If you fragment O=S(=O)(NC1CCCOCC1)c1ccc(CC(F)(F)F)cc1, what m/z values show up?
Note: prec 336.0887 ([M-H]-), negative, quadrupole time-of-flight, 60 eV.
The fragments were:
small [<5%]: [79.981 [H2NO2S-], 139.036 [C8H5F2-], 175.037]
medium [5-30%]: [68.996 [CF3-], 174.054, 223.005 [C8H6F3O2S-], 238.015]
large [>30%]: [159.043 [C8H6F3-]]
Ion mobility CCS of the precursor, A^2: 175.1
